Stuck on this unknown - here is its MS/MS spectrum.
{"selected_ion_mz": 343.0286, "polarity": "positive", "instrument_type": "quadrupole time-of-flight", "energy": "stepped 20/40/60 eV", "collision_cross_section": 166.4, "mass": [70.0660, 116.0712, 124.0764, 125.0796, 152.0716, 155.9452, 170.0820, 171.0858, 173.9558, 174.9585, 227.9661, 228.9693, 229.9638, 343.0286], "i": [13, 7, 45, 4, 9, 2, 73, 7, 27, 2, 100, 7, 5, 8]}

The [M+H]+ assignment implies a neutral mass of 343.0286 - 1.0073 = 342.0213 Da.
Elemental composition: C13H15BrN2O4, -0.6 ppm, RDBE 7.
Fragment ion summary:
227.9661 C8H7BrNO2+, loss of C5H9NO2
173.9558 C5H5BrNO+, loss of C8H11NO3
170.0820 C8H12NO3+, loss of C5H4BrNO
124.0764 C7H10NO+, loss of C6H6BrNO3
70.0660 C4H8N+, loss of C9H8BrNO4; pyrrolinium (proline/pyrrolidine immonium)
Here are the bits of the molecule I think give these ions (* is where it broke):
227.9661 *C(=O)CCn1cc(Br)ccc1=O
173.9558 *n1cc(Br)ccc1=O
170.0820 *CCC(=O)N1CCCC1C(=O)O
124.0764 *CCC(=O)N1CCCC1*
Best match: c1(Br)ccc(=O)n(CCC(=O)N2CCCC2C(=O)O)c1 [C13H15BrN2O4]
